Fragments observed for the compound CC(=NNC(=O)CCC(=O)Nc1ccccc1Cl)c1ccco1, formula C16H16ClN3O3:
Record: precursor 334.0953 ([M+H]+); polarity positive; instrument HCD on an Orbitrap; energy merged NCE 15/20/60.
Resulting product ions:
(207.0764,100) = C10H11N2O3+
(108.0440,54) = C6H6NO+
(93.0331,9) = C6H5O+
(125.0706,9) = C6H9N2O+
(53.0384,7)
(210.0317,5) = C10H9ClNO2+
(334.0966,5) = C16H17ClN3O3+
(80.0491,4) = C5H6N+
(55.0176,4) = C3H3O+
(139.0499,4) = C6H7N2O2+
(154.0052,3) = C7H5ClNO+
(81.0331,3)
